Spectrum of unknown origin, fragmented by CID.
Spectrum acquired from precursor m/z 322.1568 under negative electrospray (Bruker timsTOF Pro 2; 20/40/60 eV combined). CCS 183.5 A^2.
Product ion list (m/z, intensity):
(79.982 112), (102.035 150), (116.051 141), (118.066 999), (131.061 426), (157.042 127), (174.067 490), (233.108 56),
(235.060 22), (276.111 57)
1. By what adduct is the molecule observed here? [M-H]-
2. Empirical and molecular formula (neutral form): C19H21N3O2
3. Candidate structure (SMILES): CCOC(CNC(=O)NCc1cccc(C#N)c1)c1ccccc1
